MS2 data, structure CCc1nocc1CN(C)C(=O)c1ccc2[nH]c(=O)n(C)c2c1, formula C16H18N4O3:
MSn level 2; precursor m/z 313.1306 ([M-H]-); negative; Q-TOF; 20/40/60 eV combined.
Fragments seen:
m/z	Abund	assignment
84.0455	3.0	C4H6NO-
132.0325	2.2	C7H4N2O-
146.0485	28.4	C8H6N2O-
147.0560	2.9	C8H7N2O-
172.0516	12.0	C9H6N3O-
186.0679	12.2	C10H8N3O-
187.0381	4.5
202.0620	22.3	C10H8N3O2-
204.0781	8.2	C10H10N3O2-
230.0929	4.1
313.1302	100.0	C16H17N4O3-
Collision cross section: 265.6
